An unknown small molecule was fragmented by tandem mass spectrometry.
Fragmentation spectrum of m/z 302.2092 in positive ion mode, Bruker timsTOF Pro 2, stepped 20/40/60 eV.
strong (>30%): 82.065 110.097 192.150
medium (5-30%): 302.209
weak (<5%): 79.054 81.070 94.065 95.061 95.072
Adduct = [M+H]+
Formula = C15H23N7
Smiles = Cc1cnn(CC2CCCCN2Cc2nnnn2C2CC2)c1
Name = 1-[(1-cyclopropyl-1H-1,2,3,4-tetrazol-5-yl)methyl]-2-[(4-methyl-1H-pyrazol-1-yl)methyl]piperidine
